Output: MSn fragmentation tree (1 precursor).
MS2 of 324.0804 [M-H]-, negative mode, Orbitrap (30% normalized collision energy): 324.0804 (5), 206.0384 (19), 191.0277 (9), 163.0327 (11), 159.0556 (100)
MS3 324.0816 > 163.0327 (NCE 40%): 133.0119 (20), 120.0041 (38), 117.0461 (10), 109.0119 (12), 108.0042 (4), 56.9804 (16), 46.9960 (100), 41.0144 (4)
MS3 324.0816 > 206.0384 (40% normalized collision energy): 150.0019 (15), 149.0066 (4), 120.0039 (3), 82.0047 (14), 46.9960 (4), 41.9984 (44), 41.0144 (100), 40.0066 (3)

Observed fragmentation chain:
C17H14N3O2S- -(C9H7NO2)-> C8H7N2S-
C17H14N3O2S- -(C8H6O)-> C9H8N3OS-
Composition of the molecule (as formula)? C17H15N3O2S. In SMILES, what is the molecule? CSc1ccccc1-c1nnc(NC(=O)Cc2ccccc2)o1.
